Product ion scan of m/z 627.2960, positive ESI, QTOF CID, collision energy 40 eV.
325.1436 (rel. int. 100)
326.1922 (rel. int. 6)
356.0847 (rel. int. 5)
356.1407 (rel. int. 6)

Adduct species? [2M+Na]+
Monoisotopic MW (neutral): 302.1543
Deduce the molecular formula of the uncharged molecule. C16H19FN4O
Degrees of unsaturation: 9
